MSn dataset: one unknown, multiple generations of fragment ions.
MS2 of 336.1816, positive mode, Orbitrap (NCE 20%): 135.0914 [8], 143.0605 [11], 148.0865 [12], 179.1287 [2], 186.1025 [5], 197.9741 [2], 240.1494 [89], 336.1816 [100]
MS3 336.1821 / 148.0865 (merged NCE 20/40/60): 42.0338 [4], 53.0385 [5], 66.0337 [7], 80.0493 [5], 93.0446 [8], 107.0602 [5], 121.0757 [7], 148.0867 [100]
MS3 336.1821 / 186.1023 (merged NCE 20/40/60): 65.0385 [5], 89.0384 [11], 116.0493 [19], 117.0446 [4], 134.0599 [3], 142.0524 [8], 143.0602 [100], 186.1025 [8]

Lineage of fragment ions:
C19H22N5O+, minus C11H12N2O gives C8H10N3+
C19H22N5O+, minus C8H10N2O gives C11H12N3+
{"adduct": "[M+H]+", "formula": "C19H21N5O", "smiles": "c1cnc2cc(CN3CCCC(COc4cnccn4)C3)ccc2n1"}
